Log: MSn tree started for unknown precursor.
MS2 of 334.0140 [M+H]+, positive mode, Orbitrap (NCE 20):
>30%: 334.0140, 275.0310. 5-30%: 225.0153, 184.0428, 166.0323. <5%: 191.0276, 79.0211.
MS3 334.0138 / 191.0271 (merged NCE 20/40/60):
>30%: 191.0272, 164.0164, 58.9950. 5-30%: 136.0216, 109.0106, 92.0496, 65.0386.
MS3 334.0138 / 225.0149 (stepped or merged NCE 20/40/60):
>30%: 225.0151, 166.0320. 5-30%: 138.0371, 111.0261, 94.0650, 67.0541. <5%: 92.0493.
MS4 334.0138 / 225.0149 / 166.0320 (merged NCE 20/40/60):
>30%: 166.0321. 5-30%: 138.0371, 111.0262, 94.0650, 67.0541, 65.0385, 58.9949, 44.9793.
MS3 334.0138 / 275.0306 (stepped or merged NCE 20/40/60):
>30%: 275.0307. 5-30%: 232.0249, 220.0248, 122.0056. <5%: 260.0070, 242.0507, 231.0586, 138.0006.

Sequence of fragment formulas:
C14H12N3OS3+, minus C5H3NS gives C9H9N2OS2+, minus CHNS gives C8H8NOS+
C14H12N3OS3+, minus CHNS gives C13H11N2OS2+
formula	C14H11N3OS3
smiles	Cc1sc2nc3n(c(=O)c2c1C)N=C(c1cccs1)CS3
